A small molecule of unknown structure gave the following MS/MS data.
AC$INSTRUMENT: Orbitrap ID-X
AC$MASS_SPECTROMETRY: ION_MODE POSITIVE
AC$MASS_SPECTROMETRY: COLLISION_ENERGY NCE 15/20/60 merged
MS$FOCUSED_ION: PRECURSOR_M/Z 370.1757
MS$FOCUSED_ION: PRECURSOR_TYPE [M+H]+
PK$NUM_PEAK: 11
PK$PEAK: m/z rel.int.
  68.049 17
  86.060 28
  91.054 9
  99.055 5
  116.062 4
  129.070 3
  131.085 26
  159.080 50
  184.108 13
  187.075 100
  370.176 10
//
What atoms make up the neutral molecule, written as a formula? C20H23N3O4
Assigned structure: CCc1nnc(C2CC(O)CN2C(=O)Cc2coc3cc(C)c(C)cc23)o1
